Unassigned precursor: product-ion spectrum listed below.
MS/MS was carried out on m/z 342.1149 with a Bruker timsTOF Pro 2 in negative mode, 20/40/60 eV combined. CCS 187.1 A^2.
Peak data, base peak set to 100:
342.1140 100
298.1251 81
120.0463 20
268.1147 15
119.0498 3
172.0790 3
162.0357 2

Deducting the [M-H]- adduct from the precursor gives 342.1149 + 1.0073 = 343.1222 Da.
Accurate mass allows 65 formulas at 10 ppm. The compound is C19H18FNO4 (+0.6 ppm, 11 rings plus double bonds).
Interpretation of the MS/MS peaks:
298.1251 C18H17FNO2-, loss of carbon dioxide (CO2)
268.1147 C17H15FNO-, loss of C2H2O3
Fragments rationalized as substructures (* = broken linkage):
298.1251 *c1cccc(C(=O)NC2(c3cccc(F)c3)CCOCC2)c1
It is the C19H18FNO4 compound drawn as C(=O)(O)c1cccc(C(=O)NC2(c3cccc(F)c3)CCOCC2)c1.
